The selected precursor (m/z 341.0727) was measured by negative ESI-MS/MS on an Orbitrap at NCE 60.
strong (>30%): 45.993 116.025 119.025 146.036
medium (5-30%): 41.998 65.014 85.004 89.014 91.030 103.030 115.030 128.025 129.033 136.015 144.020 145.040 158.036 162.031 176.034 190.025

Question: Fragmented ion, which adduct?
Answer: [M-H]-
Question: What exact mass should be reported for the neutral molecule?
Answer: 342.0812
Question: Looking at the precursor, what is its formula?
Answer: C12H13N4O8-
Question: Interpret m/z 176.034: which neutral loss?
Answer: C5H9O6
Question: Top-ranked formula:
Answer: C12H14N4O8
Question: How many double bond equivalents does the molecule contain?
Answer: 8
Question: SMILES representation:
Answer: O=CC(Nc1ccc([N+](=O)[O-])c2nonc12)C(O)C(O)C(O)CO
Question: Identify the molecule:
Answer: 2-NBDG
